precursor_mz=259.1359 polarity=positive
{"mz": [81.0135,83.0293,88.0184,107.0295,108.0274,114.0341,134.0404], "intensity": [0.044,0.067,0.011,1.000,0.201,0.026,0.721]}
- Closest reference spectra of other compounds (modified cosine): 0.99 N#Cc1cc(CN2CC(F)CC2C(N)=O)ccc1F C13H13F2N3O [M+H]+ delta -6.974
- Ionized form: [M+H]+
- Possible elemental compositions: C14H15FN4 (+2.1 ppm), C13H20ClFN2 (-5.0 ppm), C11H21F3OS (+8.1 ppm), C9H18N6OS (+9.1 ppm); 12 CHNOPSFCl formulas within 10 ppm
- What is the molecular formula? C14H15FN4
- What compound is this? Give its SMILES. C(#N)c1ccc(CNC(C)Cn2cccn2)c(F)c1
- Identify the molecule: 3-fluoro-4-({[1-(1H-pyrazol-1-yl)propan-2-yl]amino}methyl)benzonitrile
- MS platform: Bruker timsTOF Pro 2
- Which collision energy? 60 eV
- CCS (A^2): 160.9
